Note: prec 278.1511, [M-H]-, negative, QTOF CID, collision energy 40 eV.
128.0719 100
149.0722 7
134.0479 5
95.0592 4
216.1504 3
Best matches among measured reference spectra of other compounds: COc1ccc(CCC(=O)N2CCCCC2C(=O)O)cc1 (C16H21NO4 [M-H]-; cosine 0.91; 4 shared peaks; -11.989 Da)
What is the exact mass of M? 279.1583
Possible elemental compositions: C14H21N3O3 (+0.3 ppm), C12H23F2N3S (+1.1 ppm), C8H22N7O2P (+4.0 ppm), C14H24ClF2N (+6.6 ppm), C14H21F4N (-9.4 ppm); 12 CHNOPSFCl formulas within 10 ppm
Candidate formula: C14H21N3O3
Note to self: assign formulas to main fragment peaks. 149.0722 C8H9N2O-; 134.0479 C7H6N2O-; 128.0719 C6H10NO2-
What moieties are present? carboxylic acid, amide, piperidine, pyrazole
Structure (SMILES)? Cc1nn(C)cc1CCC(=O)N1CCCCC1C(=O)O
